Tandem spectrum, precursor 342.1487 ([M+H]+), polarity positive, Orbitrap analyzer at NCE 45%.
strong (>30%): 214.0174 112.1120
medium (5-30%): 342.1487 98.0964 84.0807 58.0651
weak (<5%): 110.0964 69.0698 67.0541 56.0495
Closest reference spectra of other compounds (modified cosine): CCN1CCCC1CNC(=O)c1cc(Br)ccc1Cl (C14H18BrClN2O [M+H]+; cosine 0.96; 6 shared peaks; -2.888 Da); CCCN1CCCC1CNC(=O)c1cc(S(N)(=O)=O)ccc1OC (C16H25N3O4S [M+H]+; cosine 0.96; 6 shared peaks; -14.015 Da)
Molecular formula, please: C15H23N3O4S
What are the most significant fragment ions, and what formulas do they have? 214.0174 C8H8NO4S+, 112.1120 C7H14N+, 98.0964 C6H12N+, 84.0807 C5H10N+, 58.0651 C3H8N+
Compound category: Benzenoids > Benzene and substituted derivatives > Benzenesulfonamides
What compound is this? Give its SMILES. CCN1CCCC1CNC(=O)c1cc(S(N)(=O)=O)ccc1OC
Record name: Levosulpiride
